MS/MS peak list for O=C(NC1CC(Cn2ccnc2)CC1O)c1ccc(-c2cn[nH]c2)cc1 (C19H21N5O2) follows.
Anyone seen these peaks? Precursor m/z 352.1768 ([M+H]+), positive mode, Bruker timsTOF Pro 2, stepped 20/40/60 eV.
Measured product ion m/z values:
> 30 %	116.0501 [C8H6N+]; 171.0560 [C10H7N2O+]; 352.1778 [C19H22N5O2+]
5–30 %	89.0394 [C7H5+]; 143.0608 [C9H7N2+]; 145.0766 [C9H9N2+]; 188.0823 [C10H10N3O+]; 284.1400 [C16H18N3O2+]
≤ 5 %	69.0456 [C3H5N2+]; 97.0655 [C6H9O+]
Ion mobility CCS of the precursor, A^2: 196.8
